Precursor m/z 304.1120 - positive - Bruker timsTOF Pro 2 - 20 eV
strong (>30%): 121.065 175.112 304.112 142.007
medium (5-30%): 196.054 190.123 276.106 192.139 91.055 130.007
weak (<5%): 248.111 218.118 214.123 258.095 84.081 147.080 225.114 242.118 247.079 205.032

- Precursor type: [M+H]+
- Molecular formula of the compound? C15H17N3O2S
- What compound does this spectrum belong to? 4-{2-[(2-methoxyphenyl)methyl]pyrrolidine-1-carbonyl}-1,2,3-thiadiazole
- SMILES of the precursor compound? COc1ccccc1CC1CCCN1C(=O)c1csnn1
